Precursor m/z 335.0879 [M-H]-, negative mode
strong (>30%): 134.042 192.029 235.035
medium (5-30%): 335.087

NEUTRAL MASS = 336.0944
FORMULA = C16H17FN2O3S
RDBE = 9
GROUPS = ester; amide; methoxy; benzene ring; thiazole; aryl fluoride
SMILES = COC(=O)CC(C)NC(=O)c1cnc(Cc2ccc(F)cc2)s1
INSTRUMENT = Bruker timsTOF Pro 2
COLLISION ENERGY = 20/40/60 eV combined
CCS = 185.5
